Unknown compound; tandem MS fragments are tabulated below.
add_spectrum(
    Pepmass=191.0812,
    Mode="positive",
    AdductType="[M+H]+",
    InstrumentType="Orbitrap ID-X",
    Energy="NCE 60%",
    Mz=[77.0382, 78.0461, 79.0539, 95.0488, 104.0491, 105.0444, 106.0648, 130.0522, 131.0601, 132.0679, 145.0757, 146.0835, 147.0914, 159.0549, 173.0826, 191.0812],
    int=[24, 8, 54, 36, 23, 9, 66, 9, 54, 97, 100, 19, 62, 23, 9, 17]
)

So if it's [M+H]+, the molecule itself is 191.0812 - 1.0073 = 190.0739 Da.
Exam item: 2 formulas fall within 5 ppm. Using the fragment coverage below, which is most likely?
C10H10N2O2 -1.6 ppm, 99%
C5H11ClN6 +2.9 ppm, 0%
C10H10N2O2 explains m/z 145.0757 as C9H9N2+, a fragment for which C5H11ClN6 has no subformula.
Formula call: C10H10N2O2 | -1.6 ppm | RDBE 7
Diagnostic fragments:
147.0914 C9H11N2+, loss of carbon dioxide (CO2)
145.0757 C9H9N2+, loss of formic acid (or H2O + CO) (CH2O2)
132.0679 C8H8N2+, loss of C2H3O2
131.0601 C8H7N2+, loss of C2H4O2
77.0382 C6H5+, loss of C4H6N2O2; phenyl
Matched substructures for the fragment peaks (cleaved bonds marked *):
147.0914 *c1ccc2c(c1)nc(C)n2C
145.0757 *c1ccc2c(c1)nc(C)n2C
Spectrum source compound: Cc1nc2cc(C(=O)O)ccc2n1C, C10H10N2O2.
